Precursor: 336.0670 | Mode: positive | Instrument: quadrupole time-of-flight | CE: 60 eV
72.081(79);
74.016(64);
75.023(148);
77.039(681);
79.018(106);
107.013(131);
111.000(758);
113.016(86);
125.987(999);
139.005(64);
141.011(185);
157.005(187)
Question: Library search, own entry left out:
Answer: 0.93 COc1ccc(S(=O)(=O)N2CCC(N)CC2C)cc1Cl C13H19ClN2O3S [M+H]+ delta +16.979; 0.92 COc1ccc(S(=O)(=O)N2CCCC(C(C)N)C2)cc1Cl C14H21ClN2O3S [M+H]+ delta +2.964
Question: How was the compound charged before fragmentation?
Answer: [M+H]+
Question: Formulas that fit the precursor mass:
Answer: C13H18ClNO5S (+0.9 ppm), C7H13F4N7S2 (-3.8 ppm), C12H7F2N7O3 (+5.6 ppm); 93 CHNOPSFCl formulas within 10 ppm
Question: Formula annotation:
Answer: C13H18ClNO5S
Question: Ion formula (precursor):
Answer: C13H19ClNO5S+
Question: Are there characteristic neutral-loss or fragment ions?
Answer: 77.039 = phenyl
Question: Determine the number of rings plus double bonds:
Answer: 5
Question: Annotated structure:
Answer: CCN(C(C)CC(=O)O)S(=O)(=O)c1ccc(OC)c(Cl)c1
